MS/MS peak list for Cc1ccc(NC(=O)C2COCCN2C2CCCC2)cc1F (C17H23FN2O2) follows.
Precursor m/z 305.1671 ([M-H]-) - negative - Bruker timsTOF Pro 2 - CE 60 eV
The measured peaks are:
MZ height annotation
124.0560 100 C7H7FN-
104.0509 12 C7H6N-
103.0424 19 C7H5N-
CCS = 177.5
